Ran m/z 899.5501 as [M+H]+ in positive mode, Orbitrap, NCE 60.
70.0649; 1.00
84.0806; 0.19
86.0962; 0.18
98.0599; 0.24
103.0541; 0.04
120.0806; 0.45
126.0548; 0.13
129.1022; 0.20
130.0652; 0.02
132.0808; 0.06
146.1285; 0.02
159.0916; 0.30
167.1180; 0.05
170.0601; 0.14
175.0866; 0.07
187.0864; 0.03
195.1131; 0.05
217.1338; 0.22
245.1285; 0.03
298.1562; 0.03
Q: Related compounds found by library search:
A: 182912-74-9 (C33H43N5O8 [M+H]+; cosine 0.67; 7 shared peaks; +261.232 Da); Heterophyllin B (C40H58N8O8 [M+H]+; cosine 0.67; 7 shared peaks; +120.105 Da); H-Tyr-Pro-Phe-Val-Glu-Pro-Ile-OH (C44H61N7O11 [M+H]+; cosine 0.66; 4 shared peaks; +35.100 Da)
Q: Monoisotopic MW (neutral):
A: 898.5429
Q: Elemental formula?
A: C48H70N10O7
Q: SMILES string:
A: CC(C)CC(N)C(=O)NC(C(=O)N1CCCC1C(=O)N1CCCC1C(=O)NC(Cc1ccccc1)C(=O)NC(Cc1c[nH]c2ccccc12)C(=O)NC(CCCCN)C(N)=O)C(C)CC
